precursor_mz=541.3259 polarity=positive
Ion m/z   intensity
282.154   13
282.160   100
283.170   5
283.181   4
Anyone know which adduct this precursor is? [2M+Na]+
Molecular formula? C15H21N3O
Hydrogen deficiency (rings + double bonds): 7
Which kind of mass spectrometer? Bruker timsTOF Pro 2
Collision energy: 40 eV
Collision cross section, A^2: 249.3
